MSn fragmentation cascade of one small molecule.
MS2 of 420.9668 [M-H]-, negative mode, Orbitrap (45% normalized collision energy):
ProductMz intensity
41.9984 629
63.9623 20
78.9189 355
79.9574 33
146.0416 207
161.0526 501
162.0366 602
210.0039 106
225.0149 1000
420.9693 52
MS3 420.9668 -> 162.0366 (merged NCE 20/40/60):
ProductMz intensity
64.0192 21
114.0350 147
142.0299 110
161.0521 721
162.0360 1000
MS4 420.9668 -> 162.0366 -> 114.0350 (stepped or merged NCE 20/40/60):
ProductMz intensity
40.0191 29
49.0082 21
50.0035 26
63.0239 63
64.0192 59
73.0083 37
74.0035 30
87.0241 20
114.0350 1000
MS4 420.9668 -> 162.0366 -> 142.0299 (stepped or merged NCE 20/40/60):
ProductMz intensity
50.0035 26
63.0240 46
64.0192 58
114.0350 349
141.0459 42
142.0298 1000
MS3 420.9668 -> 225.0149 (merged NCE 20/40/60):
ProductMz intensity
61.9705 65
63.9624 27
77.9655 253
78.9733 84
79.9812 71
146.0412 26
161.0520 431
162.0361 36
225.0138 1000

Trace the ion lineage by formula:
C17H11BrFN2O3S- -(C8H5BrO)-> C9H6FN2O2S-
FORMULA: C17H12BrFN2O3S
SMILES: O=C(Cc1ccc(Br)cc1)NS(=O)(=O)c1ccc(F)c2ncccc12
